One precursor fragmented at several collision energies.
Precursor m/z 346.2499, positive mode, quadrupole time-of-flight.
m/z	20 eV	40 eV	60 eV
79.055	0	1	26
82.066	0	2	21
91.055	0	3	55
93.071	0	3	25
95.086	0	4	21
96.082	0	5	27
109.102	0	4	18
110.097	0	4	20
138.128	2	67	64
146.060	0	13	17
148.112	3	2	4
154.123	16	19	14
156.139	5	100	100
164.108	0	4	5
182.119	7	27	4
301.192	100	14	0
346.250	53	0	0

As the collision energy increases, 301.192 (C18H25N2O2+) gives way to 156.139 (C9H18NO+) as the dominant ion.
Q: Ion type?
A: [M+H]+
Q: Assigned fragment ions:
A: 301.192 C18H25N2O2+; 182.119 C10H16NO2+; 156.139 C9H18NO+; 154.123 C9H16NO+; 146.060 C9H8NO+; 138.128 C9H16N+; 110.097 C7H12N+; 109.102 C8H13+
Q: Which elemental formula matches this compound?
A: C20H31N3O2
Q: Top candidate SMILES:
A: c1cc(CN(C)C)ccc1CNC(=O)N1CCC(C2CCCO2)CC1
